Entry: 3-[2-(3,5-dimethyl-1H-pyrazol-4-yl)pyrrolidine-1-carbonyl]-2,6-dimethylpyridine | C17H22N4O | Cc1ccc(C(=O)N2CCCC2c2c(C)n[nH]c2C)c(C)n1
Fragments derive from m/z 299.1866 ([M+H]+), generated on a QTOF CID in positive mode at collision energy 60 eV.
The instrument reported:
77.039	31	C6H5+
78.034	4	C5H4N+
79.055	28
80.050	4	C5H6N+
91.043	5	C6H5N+
93.058	7	C6H7N+
94.066	4	C6H8N+
106.066	100	C7H8N+
107.073	50	C7H9N+
108.081	11	C7H10N+
109.077	4	C6H9N2+
134.061	12	C8H8NO+
Collision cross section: 168.3
